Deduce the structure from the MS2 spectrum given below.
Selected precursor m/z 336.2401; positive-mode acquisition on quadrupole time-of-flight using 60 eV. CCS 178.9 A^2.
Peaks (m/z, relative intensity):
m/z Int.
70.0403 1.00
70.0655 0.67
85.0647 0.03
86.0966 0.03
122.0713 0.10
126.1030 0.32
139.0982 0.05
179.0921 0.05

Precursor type [M+H]+; M(neutral) = 336.2401 - 1.0073 = 335.2328 Da.
Within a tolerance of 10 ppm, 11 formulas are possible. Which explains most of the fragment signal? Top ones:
C17H29N5O2 +2.1 ppm, 100%
C15H28F3N5 +9.4 ppm, 96%
C22H29N3 -9.9 ppm, 96%
Peak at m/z 139.0982: consistent with C6H11N4+ from C17H29N5O2, impossible for C22H29N3.
Top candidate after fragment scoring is C17H29N5O2 at +2.1 ppm with RDBE 6.
How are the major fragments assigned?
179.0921 C8H11N4O+, loss of C9H19NO
139.0982 C6H11N4+, loss of C11H19NO2
126.1030 C6H12N3+, loss of C11H18N2O2
122.0713 C6H8N3+, loss of C11H22N2O2
85.0647 C5H9O+, loss of C12H21N5O
70.0655 C4H8N+, loss of C13H22N4O2; pyrrolinium (proline/pyrrolidine immonium)
70.0403 C2H4N3+, loss of C15H26N2O2
Cleavage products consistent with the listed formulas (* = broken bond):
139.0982 *N1CCCC1c1nncn1*
126.1030 *c1nncn1CC(C)C
122.0713 *c1nncn1CC(C)C
85.0647 *C(=O)C(C)CC
Assigned: 2-methyl-N-(2-{2-[4-(2-methylpropyl)-4H-1,2,4-triazol-3-yl]pyrrolidin-1-yl}-2-oxoethyl)butanamide / C17H29N5O2 / CCC(C)C(=O)NCC(=O)N1CCCC1c1nncn1CC(C)C
Note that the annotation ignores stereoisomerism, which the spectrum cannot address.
